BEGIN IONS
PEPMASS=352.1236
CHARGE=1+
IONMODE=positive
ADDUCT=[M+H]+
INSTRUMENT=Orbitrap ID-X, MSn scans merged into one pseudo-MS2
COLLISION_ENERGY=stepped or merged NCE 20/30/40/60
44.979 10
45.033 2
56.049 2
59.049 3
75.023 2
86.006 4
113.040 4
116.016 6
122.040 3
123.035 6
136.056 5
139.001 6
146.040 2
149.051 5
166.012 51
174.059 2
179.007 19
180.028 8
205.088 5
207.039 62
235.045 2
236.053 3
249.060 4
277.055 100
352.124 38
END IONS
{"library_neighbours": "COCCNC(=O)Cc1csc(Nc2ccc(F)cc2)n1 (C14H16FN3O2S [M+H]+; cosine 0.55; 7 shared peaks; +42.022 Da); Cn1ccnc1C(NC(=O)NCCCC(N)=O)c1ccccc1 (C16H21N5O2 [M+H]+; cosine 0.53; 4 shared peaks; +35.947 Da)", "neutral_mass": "351.1165", "candidate_formulas": "C15H18FN5O2S (-0.6 ppm), C17H22ClN3OS (-2.5 ppm), C18H17N5OS (+2.7 ppm); 38 CHNOPSFCl formulas within 5 ppm", "formula": "C15H18FN5O2S", "fragments": "277.055 C12H10FN4OS+; 205.088 C10H10FN4+; 136.056 C8H7FN+; 116.016 C4H6NOS+; 44.979 CHS+", "smiles": "COCCNC(=O)CSc1nnc2n1CCN2c1ccc(F)cc1"}
